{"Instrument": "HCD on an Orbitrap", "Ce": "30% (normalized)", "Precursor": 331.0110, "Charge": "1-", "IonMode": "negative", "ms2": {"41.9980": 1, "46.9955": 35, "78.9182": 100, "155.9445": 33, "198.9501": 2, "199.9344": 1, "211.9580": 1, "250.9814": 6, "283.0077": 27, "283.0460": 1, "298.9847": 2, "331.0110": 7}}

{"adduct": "[M-H]-", "formula": "C12H17BrN2O2S", "fragments": "283.0077 C11H12BrN2O2-; 250.9814 C10H8BrN2O-; 155.9445 C5H3BrN-; 78.9182 Br-; 46.9955 CH3S-", "smiles": "COC(CCSC)CNC(=O)c1cncc(Br)c1"}
